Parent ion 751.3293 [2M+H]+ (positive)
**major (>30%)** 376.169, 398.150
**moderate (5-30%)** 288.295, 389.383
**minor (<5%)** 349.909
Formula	C19H25N3O3S
Precursor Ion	C38H51N6O6S2+
Fragments	376.169 C19H26N3O3S+
Instrument	Bruker timsTOF Pro 2
Collision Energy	stepped 20/40/60 eV
Ccs	296.1
